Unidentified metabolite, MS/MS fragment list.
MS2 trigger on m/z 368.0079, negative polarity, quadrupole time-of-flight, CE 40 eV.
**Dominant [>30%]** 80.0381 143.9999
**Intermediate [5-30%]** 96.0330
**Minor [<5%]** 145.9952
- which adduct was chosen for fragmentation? [M-H]-
- What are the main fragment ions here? 143.9999 C4H4N2O2S-; 80.0381 C4H4N2-
- From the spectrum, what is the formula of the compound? C14H16BrN3O2S
- Rings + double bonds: 8
- Identify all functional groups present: aniline nitrogen, sulfonamide, benzene ring, pyrazole, aryl bromide
- Molecular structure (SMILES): Cc1[nH]ncc1S(=O)(=O)N1CC(C)(C)c2cccc(Br)c21
